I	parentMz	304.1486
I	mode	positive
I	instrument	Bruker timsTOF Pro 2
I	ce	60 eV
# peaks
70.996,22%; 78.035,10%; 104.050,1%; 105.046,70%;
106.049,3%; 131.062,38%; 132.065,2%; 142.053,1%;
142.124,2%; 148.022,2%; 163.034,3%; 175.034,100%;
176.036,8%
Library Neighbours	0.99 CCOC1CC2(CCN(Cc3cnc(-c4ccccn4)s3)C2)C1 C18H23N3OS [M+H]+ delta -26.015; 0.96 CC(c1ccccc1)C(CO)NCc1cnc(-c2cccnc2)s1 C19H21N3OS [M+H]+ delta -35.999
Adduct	[M+H]+
Formula	C16H21N3OS
Fragments	175.034 C9H7N2S+, 78.035 C5H4N+
Smiles	CC1CC(CO)CCN1Cc1cnc(-c2ccccn2)s1
Name	[(2S,4S)-2-methyl-1-{[2-(pyridin-2-yl)-1,3-thiazol-5-yl]methyl}piperidin-4-yl]methanol
